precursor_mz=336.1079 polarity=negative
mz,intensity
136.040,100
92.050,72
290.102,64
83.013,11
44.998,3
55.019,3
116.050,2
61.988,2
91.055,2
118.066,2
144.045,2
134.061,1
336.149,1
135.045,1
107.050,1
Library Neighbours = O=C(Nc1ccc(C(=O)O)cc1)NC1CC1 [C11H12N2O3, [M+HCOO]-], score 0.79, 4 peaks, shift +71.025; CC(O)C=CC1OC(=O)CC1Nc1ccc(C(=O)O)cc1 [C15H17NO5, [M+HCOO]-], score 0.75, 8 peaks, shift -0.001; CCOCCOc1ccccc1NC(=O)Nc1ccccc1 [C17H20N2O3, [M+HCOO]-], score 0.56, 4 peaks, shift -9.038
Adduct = [M+HCOO]-
Candidate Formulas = C8H20ClF2N5S (+0.3 ppm), C13H19F2NO2S (-2.6 ppm), C15H17NO5 (-3.4 ppm); 12 CHNOPSFCl formulas within 5 ppm
Formula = C15H17NO5
Class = Benzene and substituted derivatives / Benzoic acids and derivatives
Smiles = OC(=O)c1ccc(NC2CC(=O)OC2C(O)C=CC)cc1
Instrument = Orbitrap ID-X
Collision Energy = NCE 15/20/60 merged
